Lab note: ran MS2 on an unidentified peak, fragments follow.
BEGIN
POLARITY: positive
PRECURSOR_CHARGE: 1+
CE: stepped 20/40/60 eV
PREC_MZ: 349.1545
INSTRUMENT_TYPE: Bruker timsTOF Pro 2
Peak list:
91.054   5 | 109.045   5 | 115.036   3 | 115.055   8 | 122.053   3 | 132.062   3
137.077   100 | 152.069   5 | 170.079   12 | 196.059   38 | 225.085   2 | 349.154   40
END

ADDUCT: [M+H]+
FORMULA: C16H20F4N2O2
SMILES: Cc1cc(CNC(=O)N2CCC(O)(C(F)(F)F)CC2)cc(C)c1F
NAME: N-[(4-fluoro-3,5-dimethylphenyl)methyl]-4-hydroxy-4-(trifluoromethyl)piperidine-1-carboxamide
